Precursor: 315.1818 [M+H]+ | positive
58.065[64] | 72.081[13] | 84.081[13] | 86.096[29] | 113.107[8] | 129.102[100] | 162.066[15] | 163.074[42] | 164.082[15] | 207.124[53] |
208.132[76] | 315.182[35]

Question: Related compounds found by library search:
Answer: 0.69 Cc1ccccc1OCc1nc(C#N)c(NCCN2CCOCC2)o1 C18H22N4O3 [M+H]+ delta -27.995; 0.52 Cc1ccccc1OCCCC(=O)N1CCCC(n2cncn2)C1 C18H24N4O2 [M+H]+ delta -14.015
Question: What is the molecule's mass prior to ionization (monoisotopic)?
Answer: 314.1743
Question: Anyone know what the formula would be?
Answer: C17H22N4O2
Question: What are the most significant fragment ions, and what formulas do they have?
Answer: 207.124 C10H15N4O+; 164.082 C8H10N3O+; 163.074 C8H9N3O+; 162.066 C8H8N3O+; 86.096 C5H12N+; 84.081 C5H10N+; 72.081 C4H10N+; 58.065 C3H8N+
Question: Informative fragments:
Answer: 58.065 = dimethyliminium
Question: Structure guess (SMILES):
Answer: Cc1ccc(OCc2nc(C#N)c(NCCCN(C)C)o2)cc1
Question: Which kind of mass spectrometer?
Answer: Orbitrap ID-X
Question: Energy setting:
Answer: NCE 30%
